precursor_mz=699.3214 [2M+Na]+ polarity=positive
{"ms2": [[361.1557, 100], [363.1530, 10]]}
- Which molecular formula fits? C17H26N2O3S
- What's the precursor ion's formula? C34H52N4NaO6S2+
- Which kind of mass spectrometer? Bruker timsTOF Pro 2
- Which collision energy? stepped 20/40/60 eV
- Collision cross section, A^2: 258.5
